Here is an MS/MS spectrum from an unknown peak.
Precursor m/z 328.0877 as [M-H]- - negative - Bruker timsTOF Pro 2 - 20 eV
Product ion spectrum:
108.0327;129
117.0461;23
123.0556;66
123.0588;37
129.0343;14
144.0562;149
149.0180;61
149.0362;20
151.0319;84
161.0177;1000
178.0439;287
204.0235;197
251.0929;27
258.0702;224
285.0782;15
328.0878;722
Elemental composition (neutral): C15H15N5O2S. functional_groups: methoxy, secondary amine, nitrile, urea, pyridine, thiophene. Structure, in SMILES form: COc1ccc(NC(=O)Nc2sc3c(c2C#N)CCNC3)cn1.
